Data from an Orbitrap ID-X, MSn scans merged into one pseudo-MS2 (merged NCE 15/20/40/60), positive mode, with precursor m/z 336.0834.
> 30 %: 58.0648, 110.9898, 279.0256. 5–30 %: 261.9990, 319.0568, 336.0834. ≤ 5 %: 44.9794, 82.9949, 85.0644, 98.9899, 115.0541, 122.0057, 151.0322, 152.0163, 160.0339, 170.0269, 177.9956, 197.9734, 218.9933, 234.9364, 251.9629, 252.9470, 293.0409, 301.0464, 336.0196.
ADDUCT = [M+H]+
NEUTRAL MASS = 335.0762
CANDIDATE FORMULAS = C15H17N3O2S2 (-0.3 ppm), C12H21ClF3NS2 (+1.6 ppm), C10H17F4N3OS2 (+3.6 ppm), C17H18ClNO2S (+4.3 ppm); 44 CHNOPSFCl formulas within 5 ppm
FORMULA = C15H17N3O2S2
FRAGMENTS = 319.0568 C15H15N2O2S2+, 279.0256 C12H11N2O2S2+, 261.9990 C12H8NO2S2+, 151.0322 C7H7N2S+, 110.9898 C5H3OS+, 82.9949 C4H3S+, 58.0648 C3H8N+
NEUTRAL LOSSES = H3N (ammonia) to 319.0568
RDBE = 9
GROUPS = amide, tertiary amine, thiophene
SMILES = c1ccsc1C(=O)Nc1sc2c(c1C(N)=O)CCN(CC)C2
